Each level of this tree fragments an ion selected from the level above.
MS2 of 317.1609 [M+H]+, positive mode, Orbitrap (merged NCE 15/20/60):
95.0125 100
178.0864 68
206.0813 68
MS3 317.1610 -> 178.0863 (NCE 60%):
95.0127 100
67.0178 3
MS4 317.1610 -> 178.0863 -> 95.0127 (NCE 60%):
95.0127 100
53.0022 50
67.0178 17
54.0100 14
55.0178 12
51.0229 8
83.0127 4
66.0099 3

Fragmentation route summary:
C16H21N4O3+ -(C6H9N3O)-> C10H12NO2+ -(C5H9N)-> C5H3O2+
FORMULA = C16H20N4O3
SMILES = Cn1nccc1CNC(=O)C1CCCCN1C(=O)c1ccco1
